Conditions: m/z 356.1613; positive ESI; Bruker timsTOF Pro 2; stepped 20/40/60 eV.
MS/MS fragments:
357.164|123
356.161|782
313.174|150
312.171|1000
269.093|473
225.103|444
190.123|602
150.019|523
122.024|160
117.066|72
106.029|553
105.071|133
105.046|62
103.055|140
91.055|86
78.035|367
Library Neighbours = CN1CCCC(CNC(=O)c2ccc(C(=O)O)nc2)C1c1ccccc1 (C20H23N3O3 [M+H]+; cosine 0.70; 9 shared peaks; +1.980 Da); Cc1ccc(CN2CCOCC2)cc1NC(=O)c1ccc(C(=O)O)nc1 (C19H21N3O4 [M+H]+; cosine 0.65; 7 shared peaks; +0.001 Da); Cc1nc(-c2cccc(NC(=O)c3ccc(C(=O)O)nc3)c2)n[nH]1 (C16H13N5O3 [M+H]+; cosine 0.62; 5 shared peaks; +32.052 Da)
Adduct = [M+H]+
Formula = C19H21N3O4
Name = 5-{[2-(morpholin-4-yl)-1-phenylethyl]carbamoyl}pyridine-2-carboxylic acid
Smiles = OC(=O)c1ccc(C(=O)NC(CN2CCOCC2)c2ccccc2)cn1
